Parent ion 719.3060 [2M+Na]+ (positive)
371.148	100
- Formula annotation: C20H20N4O2
- Which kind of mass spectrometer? Bruker timsTOF Pro 2
- Collision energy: 20 eV
- Collision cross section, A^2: 275.3
